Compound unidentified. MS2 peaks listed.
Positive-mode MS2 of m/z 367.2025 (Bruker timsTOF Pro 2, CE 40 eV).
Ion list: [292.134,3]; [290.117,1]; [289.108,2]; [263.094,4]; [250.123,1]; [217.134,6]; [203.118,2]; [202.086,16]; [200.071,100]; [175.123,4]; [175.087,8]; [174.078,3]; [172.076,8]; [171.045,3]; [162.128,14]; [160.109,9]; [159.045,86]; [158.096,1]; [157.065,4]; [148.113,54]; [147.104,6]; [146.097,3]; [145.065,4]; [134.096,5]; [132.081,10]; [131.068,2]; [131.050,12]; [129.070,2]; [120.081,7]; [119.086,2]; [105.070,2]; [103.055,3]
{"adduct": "[M+H]+", "neutral_mass": "366.1943", "precursor_ion": "C22H27N2O3+", "fragments": "202.086 C12H12NO2+, 200.071 C12H10NO2+, 175.087 C10H11N2O+, 162.128 C11H16N+, 159.045 C10H7O2+, 148.113 C10H14N+, 132.081 C9H10N+, 131.050 C9H7O+", "formula": "C22H26N2O3", "rdbe": "11", "groups": "amide; methoxy; aniline nitrogen; benzene ring; furan", "smiles": "CCN(CCNC(=O)c1oc2ccccc2c1COC)c1cccc(C)c1"}
